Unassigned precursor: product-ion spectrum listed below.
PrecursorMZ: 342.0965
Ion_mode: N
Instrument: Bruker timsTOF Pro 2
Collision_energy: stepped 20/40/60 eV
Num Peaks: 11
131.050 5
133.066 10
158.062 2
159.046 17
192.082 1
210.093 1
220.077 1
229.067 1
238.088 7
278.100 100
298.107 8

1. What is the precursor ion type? [M-H]-
2. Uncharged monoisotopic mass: 343.1031
3. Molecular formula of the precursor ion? C16H15F3NO4-
4. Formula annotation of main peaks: 298.107 C15H15F3NO2-; 278.100 C15H14F2NO2-; 133.066 C9H9O-; 131.050 C9H7O-
5. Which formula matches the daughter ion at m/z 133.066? C9H9O-
6. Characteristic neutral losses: CO2 (carbon dioxide) to 298.107
7. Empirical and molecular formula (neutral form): C16H16F3NO4
8. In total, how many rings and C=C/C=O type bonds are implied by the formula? 8
9. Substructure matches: carboxylic acid, amide, benzene ring, pyrrolidine, trifluoromethyl
10. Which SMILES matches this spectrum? O=C(C1CCOc2ccccc21)N1CCC(C(=O)O)(C(F)(F)F)C1
